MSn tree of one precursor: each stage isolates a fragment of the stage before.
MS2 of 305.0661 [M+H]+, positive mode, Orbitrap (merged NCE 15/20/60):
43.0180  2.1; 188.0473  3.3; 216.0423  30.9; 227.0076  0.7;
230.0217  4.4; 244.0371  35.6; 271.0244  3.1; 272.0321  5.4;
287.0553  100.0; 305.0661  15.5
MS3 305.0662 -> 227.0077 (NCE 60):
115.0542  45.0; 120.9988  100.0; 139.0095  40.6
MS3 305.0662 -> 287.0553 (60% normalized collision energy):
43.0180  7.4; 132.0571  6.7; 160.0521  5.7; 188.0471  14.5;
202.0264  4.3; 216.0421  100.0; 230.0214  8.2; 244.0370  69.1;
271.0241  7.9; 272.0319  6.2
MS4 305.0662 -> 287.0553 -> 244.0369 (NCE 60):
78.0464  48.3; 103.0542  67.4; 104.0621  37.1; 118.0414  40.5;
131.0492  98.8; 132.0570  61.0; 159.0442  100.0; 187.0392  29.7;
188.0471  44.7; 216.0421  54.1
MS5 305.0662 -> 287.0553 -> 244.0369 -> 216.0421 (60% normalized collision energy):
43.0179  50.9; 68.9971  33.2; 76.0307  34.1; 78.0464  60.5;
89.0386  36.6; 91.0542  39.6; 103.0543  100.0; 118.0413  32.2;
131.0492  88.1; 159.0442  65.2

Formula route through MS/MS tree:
C15H13O7+ -(H2O)-> C15H11O6+ -(C2H3O)-> C13H8O5+ -(CO)-> C12H8O4+
Formula	C15H12O7
Smiles	COc1cc2oc3c(c(=O)c2c(C(=O)O)c1O)COC(C)=C3
